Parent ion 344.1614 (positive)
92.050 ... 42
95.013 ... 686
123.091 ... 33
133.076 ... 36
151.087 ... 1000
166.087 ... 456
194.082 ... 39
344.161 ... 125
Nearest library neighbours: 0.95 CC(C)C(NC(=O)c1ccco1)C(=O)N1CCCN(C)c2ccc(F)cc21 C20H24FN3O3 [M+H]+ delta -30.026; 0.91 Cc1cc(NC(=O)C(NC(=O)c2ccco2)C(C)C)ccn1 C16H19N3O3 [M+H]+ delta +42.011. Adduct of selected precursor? [M+H]+. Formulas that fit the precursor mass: C11H18F5N7 (-0.8 ppm), C18H21N3O4 (+2.7 ppm), C9H20F3N9S (+7.8 ppm); 51 CHNOPSFCl formulas within 10 ppm. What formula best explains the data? C18H21N3O4. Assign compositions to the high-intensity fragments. 194.082 C10H12NO3+; 166.087 C9H12NO2+; 151.087 C8H11N2O+; 133.076 C8H9N2+; 123.091 C7H11N2+; 95.013 C5H3O2+; 92.050 C6H6N+. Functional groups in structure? amide; pyridine; furan. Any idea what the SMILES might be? Cc1ccc2c(n1)OCCN2C(=O)C(NC(=O)c1ccco1)C(C)C. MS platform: Bruker timsTOF Pro 2. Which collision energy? 20/40/60 eV combined. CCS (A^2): 182.9.
